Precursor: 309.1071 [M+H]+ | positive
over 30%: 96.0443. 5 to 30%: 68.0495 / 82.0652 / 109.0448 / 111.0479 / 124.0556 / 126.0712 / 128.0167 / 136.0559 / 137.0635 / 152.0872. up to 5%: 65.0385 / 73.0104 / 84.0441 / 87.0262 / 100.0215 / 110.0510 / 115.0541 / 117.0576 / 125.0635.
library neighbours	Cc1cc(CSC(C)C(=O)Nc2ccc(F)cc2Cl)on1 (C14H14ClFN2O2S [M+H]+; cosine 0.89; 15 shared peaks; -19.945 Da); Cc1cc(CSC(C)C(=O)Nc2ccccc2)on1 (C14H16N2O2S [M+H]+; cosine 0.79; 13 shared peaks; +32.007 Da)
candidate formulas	C16H21O2PS (-0.5 ppm), C15H17FN2O2S (+1.1 ppm), C18H16N2OS (+4.8 ppm), C16H18FO3P (+6.7 ppm); 53 CHNOPSFCl formulas within 10 ppm
formula	C15H17FN2O2S
fragments	152.0872 C9H11FN+, 136.0559 C8H7FN+, 128.0167 C5H6NOS+, 126.0712 C7H9FN+, 124.0556 C7H7FN+, 109.0448 C7H6F+, 96.0443 C5H6NO+, 68.0495 C4H6N+
name	N-(3-fluoro-4-methylphenyl)-2-{[(3-methyl-1,2-oxazol-5-yl)methyl]sulfanyl}propanamide
smiles	Cc1cc(CSC(C)C(=O)Nc2ccc(C)c(F)c2)on1
instrument	Bruker timsTOF Pro 2
collision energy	60 eV
ccs	166.5
